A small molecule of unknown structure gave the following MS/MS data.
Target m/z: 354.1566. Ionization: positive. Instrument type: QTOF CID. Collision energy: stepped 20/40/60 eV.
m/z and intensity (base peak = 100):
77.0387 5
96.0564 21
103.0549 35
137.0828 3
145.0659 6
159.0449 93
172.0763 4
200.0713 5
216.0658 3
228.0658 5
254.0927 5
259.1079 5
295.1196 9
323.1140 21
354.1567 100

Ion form [M+H]+; neutral M computed as 354.1566 - 1.0073 = 353.1493.
Considering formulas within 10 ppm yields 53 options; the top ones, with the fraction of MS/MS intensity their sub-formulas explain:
C18H19N5O3 +1.5 ppm, 100%
C15H20FN5O4 -1.7 ppm, 96%
C13H20ClN9O +3.9 ppm, 100%
C12H20N9O2P +4.4 ppm, 100%
Candidate C18H19N5O3 preferred (+1.5 ppm, RDBE 12); candidates such as C13H20ClN9O achieve the same coverage only with more heteroatom kinds.
How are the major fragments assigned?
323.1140 C17H15N4O3+, loss of methylamine (CH5N)
295.1196 C16H15N4O2+, loss of C2H5NO
259.1079 C14H15N2O3+, loss of C4H5N3
228.0658 C13H10NO3+, loss of C5H10N4
200.0713 C12H10NO2+, loss of C6H10N4O
159.0449 C10H7O2+, loss of C8H13N5O
103.0549 C8H7+, loss of C10H13N5O3
96.0564 C4H6N3+, loss of C14H14N2O3
77.0387 C6H5+, loss of C12H15N5O3; phenyl
Bond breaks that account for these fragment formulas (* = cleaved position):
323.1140 *C(=O)C1Cn2c(C)nnc2CN1C(=O)c1cc2cccc(C)c2o1
295.1196 *C1Cn2c(C)nnc2CN1C(=O)c1cc2cccc(C)c2o1
159.0449 *C(=O)c1cc2cccc(C)c2o1
The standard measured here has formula C18H19N5O3 and structure CNC(=O)C1Cn2c(C)nnc2CN1C(=O)c1cc2cccc(C)c2o1.
The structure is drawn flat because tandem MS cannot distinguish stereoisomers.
